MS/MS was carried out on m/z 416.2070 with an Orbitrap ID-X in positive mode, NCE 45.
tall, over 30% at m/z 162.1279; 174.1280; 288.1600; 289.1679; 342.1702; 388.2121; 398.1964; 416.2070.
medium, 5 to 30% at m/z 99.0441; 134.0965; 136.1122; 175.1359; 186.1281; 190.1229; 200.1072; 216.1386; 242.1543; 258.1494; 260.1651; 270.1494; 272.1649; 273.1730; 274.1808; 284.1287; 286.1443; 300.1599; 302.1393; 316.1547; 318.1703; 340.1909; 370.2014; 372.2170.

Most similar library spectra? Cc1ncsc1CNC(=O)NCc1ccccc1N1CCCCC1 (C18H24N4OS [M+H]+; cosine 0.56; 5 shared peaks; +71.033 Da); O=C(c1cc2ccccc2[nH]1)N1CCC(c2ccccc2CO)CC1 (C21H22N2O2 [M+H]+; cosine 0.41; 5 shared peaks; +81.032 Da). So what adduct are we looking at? [M+H]+. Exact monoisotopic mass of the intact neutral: 415.1995. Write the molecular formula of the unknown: C23H29NO6. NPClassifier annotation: Alkaloids / Ornithine alkaloids / Stemona alkaloids. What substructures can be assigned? lactone, ketone, methoxy, tertiary amine, pyrrolidine. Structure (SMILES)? COC1=C(C)C(=O)OC12C(=O)C(C)=C1CCCCN3C(C4CC(C)C(=O)O4)CCC132. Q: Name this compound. Protostemotinine. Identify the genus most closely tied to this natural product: Stemona.
